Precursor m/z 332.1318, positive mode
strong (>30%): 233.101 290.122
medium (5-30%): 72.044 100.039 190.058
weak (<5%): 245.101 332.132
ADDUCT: [M+H]+
FORMULA: C13H16F3N5O2
NEUTRAL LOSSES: C2H2O (ketene) to 290.122
RDBE: 7
SMILES: CC(=O)NCC(=O)N1CCN(c2cc(C(F)(F)F)ncn2)CC1
INSTRUMENT: Orbitrap ID-X
COLLISION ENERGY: NCE 30%
